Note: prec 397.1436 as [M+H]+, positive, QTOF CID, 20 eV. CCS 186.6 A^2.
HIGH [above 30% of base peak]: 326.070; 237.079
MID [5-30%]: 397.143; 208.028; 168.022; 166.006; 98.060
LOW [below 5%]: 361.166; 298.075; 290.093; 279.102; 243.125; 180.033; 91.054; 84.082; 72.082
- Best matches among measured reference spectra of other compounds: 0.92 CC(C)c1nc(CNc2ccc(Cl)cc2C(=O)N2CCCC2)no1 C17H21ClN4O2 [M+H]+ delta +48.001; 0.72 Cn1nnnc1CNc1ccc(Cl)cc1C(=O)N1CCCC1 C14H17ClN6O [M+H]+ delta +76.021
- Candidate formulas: C12H23ClFN8O2P (+2.3 ppm), C21H21ClN4O2 (+2.6 ppm), C18H24F4O3S (-4.8 ppm), C11H21FN8O5S (+6.0 ppm), C15H21F4N4O2P (+6.3 ppm); 159 CHNOPSFCl formulas within 10 ppm
- Which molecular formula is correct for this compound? C21H21ClN4O2
- Which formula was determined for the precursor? C21H22ClN4O2+
- Give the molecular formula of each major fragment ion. 326.070 C17H13ClN3O2+, 237.079 C12H14ClN2O+, 208.028 C9H7ClN3O+, 168.022 C8H7ClNO+, 166.006 C8H5ClNO+
- What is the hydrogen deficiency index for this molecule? 13
- Structure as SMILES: O=C(c1ccc(Cl)cc1NCc1noc(Cc2ccccc2)n1)N1CCCC1
